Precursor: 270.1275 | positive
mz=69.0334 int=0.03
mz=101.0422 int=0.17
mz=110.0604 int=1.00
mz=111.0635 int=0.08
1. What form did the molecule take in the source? [M+H]+
2. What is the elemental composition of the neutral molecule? C12H19N3O2S
3. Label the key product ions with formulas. 110.0604 C6H8NO+; 101.0422 C5H9S+; 69.0334 C4H5O+
4. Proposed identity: 3-[(4,5-dimethyl-1,3-oxazol-2-yl)methyl]-1-[(thiolan-2-yl)methyl]urea
5. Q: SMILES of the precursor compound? Cc1nc(CNC(=O)NCC2CCCS2)oc1C
6. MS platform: Bruker timsTOF Pro 2
7. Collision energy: 40 eV
8. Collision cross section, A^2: 163.3
